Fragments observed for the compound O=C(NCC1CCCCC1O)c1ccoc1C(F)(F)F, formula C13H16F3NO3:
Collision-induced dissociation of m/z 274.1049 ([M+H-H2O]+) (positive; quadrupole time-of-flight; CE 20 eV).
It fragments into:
LOW ABUNDANCE, below 5%: 254.0973 [C13H14F2NO2+] | LESS ABUNDANT, 5-30%: 160.0208 [C6H4F2NO2+] | ABUNDANT, above 30% of base peak: 95.0856 [C7H11+]; 163.0005 [C6H2F3O2+]; 180.0268 [C6H5F3NO2+]; 192.0270 [C7H5F3NO2+]; 274.1051 [C13H15F3NO2+]
CCS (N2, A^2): 153.0
